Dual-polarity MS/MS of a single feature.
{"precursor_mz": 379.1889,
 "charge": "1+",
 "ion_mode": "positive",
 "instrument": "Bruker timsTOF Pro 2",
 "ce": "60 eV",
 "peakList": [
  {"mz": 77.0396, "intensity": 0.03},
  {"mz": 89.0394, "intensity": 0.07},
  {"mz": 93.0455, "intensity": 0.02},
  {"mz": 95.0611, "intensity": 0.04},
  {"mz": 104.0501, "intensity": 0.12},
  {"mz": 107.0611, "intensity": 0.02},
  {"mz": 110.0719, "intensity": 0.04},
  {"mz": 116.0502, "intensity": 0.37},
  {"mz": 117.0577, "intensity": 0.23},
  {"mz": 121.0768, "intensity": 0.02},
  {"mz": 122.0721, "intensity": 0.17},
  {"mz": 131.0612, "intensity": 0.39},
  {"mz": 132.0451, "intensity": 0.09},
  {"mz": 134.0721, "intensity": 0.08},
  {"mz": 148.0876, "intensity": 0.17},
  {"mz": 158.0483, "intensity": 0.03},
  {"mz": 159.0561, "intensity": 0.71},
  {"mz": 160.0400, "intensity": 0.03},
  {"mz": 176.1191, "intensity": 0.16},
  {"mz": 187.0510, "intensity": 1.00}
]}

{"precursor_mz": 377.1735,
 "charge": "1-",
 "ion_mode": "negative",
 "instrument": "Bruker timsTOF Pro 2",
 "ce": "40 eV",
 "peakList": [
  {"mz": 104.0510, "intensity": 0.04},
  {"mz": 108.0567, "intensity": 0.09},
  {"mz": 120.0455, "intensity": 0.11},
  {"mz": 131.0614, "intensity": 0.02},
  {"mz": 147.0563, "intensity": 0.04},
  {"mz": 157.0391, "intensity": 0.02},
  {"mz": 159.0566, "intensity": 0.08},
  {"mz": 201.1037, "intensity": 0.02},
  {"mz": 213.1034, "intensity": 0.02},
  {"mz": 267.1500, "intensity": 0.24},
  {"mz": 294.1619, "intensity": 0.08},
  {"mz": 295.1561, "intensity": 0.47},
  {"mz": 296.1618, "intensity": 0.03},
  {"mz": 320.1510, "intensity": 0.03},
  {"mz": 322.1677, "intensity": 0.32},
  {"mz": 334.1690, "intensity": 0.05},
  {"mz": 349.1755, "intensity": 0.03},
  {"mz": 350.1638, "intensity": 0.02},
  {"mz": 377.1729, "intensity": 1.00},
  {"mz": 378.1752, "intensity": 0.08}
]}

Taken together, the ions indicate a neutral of 378.1816 from 379.1889 as [M+H]+, 378.1808 from 377.1735 as [M-H]-.
{"formula": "C20H22N6O2", "fragments": "from the [M-H]- precursor, 295.1561 C17H19N4O-, 159.0566 C9H7N2O-, 120.0455 C7H6NO-, 108.0567 C5H6N3-, 104.0510 C7H6N-", "smiles": "Cc1ccc(N2CCCC(NC(=O)c3ccc(-n4cc[nH]c4=O)cc3)C2)nn1"}
